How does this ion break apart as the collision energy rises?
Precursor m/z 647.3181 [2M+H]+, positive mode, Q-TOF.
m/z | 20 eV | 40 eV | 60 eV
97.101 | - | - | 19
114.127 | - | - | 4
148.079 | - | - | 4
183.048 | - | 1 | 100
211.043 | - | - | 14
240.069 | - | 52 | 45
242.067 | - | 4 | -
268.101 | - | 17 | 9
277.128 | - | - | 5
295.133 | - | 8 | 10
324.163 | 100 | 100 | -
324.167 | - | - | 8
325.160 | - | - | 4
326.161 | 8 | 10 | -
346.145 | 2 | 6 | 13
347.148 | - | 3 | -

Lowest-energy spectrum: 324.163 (C17H26NO3S+) on top. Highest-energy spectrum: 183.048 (C9H11O2S+) on top.
Main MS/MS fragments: 324.163 C17H26NO3S+, 268.101 C13H18NO3S+, 240.069 C11H14NO3S+, 211.043 C10H11O3S+, 183.048 C9H11O2S+, 97.101 C7H13+
So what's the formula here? C17H25NO3S
Putative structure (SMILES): CC1(C)N(C(=O)Cc2cccc(S(=O)(=O)CC)c2)CC1(C)C
